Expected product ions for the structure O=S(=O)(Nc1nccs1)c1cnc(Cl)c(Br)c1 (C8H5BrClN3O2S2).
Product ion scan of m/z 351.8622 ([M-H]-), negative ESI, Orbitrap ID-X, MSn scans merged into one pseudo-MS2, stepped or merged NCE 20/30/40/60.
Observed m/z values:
strong (>30%): 78.918 [Br-] 189.906 [C5H2BrClN-] 253.867 [C5H2BrClNO2S-]
medium (5-30%): 351.860 [C8H4BrClN3O2S2-] 287.899 260.888 207.973
weak (<5%): 253.912 180.962
